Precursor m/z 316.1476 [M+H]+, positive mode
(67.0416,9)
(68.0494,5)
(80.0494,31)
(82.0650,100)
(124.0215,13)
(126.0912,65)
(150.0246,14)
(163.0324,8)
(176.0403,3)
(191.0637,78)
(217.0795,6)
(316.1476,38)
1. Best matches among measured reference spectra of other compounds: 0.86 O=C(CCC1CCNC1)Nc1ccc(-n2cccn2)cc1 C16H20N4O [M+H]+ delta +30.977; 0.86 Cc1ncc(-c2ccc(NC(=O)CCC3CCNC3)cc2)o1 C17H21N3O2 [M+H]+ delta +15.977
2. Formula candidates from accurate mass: C17H21N3OS (-0.7 ppm), C14H19F2N3O3 (+2.8 ppm), C11H24Cl2FN5 (+3.3 ppm), C14H22FN3O2S (-4.3 ppm), C18H22NO2P (+4.8 ppm); 15 CHNOPSFCl formulas within 5 ppm
3. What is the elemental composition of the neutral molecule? C17H21N3OS
4. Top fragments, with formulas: 217.0795 C12H13N2S+; 191.0637 C10H11N2S+; 163.0324 C8H7N2S+; 150.0246 C7H6N2S+; 126.0912 C7H12NO+; 82.0650 C5H8N+; 80.0494 C5H6N+; 67.0416 C4H5N+
5. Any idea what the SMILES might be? O=C(CCC1CCNC1)Nc1ccc2nc(C3CC3)sc2c1
6. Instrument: Orbitrap ID-X, MSn scans merged into one pseudo-MS2
7. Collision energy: NCE 20/30/40/60 merged
